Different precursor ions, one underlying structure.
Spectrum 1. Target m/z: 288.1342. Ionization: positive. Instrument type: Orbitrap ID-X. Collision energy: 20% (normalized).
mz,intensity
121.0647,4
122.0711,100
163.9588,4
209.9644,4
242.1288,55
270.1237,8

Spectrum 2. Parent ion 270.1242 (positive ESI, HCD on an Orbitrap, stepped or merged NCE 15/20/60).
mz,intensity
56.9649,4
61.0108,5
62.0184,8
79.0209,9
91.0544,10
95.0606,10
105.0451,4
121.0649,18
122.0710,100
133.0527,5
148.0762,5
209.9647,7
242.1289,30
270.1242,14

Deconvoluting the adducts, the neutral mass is 287.1269 from 288.1342 as [M+H]+; 287.1275 from 270.1242 as [M+H-H2O]+.
1. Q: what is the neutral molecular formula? C15H17N3O3
2. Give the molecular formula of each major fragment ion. from the [M+H]+ precursor, 270.1237 C15H16N3O2+; 242.1288 C14H16N3O+; 122.0711 C6H8N3+; 121.0647 C8H9O+
3. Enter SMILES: COc1cccc(C(O)C(=O)N2CCc3cn[nH]c3C2)c1
